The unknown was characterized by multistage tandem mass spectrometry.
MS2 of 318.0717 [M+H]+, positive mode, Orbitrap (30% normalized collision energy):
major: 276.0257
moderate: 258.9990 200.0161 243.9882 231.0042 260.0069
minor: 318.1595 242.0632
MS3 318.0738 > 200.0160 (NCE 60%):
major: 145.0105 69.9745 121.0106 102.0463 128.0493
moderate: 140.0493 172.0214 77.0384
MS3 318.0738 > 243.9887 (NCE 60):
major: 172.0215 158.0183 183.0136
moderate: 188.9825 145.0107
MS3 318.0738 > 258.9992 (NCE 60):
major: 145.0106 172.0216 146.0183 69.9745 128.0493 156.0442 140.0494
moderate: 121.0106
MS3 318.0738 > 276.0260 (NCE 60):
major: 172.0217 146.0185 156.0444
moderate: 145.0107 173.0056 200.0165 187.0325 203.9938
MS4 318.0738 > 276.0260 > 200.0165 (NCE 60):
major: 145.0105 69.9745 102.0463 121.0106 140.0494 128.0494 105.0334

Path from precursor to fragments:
C15H16N3OS2+ -(C3H10N2)-> C12H6NOS2+
C15H16N3OS2+ -(C3H9N)-> C12H7N2OS2+
C15H16N3OS2+ -(C3H6)-> C12H10N3OS2+
FORMULA: C15H15N3OS2
SMILES: c1cccc(-c2cc3c(=O)n(N)c(SC(C)C)nc3s2)c1
